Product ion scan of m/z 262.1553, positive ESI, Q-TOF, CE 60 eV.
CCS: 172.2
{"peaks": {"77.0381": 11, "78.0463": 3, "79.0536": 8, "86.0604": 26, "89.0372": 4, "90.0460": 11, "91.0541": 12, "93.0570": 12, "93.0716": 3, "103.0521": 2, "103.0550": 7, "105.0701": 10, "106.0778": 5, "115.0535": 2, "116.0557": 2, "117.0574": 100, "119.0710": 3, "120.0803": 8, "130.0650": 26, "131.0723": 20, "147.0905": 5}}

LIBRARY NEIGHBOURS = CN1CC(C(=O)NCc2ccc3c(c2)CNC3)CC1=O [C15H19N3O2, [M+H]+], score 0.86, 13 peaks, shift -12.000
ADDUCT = [M+H]+
FORMULA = C14H19N3O2
FRAGMENTS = 131.0723 C9H9N+, 130.0650 C9H8N+, 117.0574 C8H7N+, 105.0701 C8H9+, 91.0541 C7H7+, 90.0460 C7H6+, 86.0604 C4H8NO+, 77.0381 C6H5+
DIAGNOSTIC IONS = 91.0541 = benzyl/tropylium, 77.0381 = phenyl
GROUPS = amide, secondary amine, benzene ring, morpholine
SMILES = O=C(NCc1ccc2c(c1)CNC2)C1COCCN1
